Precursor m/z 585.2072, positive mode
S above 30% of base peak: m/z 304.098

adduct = [2M+Na]+
formula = C14H19NO3S
instrument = Bruker timsTOF Pro 2
collision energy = 20/40/60 eV combined
ccs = 231.2
